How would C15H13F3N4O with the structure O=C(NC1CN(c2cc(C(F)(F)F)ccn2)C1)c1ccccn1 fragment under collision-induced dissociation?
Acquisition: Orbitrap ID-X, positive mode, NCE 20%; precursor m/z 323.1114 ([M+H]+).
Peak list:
{149.0708, 5.2%} (C8H9N2O+)
{161.0709, 5.0%} (C9H9N2O+)
{201.0634, 14.7%} (C9H8F3N2+)
{244.0691, 2.3%} (C10H9F3N3O+)
{305.1009, 5.4%} (C15H12F3N4+)
{323.1113, 100.0%} (C15H14F3N4O+)
